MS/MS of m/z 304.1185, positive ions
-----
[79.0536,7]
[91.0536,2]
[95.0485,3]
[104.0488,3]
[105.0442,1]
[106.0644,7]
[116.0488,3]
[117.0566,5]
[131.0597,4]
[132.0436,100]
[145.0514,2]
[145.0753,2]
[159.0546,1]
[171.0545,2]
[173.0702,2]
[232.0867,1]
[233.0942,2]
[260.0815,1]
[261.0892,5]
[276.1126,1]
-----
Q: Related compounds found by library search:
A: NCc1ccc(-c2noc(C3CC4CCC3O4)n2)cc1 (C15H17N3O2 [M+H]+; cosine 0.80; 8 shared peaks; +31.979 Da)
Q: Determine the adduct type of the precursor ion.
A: [M+H]+
Q: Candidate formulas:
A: C7H19F2N7S2 (+0.3 ppm), C17H21NS2 (-1.0 ppm), C10H23Cl2N3O3 (-1.4 ppm), C17H13N5O (-2.6 ppm); 18 CHNOPSFCl formulas within 5 ppm
Q: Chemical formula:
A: C17H13N5O
Q: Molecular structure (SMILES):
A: Cc1ccc(-n2nnnc2-c2c[nH]c3ccccc3c2=O)cc1
Q: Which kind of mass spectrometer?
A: Orbitrap ID-X
Q: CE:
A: 60% (normalized)
